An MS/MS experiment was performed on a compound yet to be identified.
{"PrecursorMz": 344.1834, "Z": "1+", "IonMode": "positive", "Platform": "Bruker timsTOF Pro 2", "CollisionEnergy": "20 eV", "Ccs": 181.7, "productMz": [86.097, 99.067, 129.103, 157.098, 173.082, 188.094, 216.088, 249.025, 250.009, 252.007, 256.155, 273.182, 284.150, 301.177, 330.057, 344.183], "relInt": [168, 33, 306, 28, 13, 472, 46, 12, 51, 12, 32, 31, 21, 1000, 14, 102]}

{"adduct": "[M+H]+", "formula": "C16H21N7O2", "groups": "urea; pyrazole; pyrimidine", "smiles": "CCCCC(NC(N)=O)c1nc(-c2cnn3c(C)cc(C)nc23)no1"}
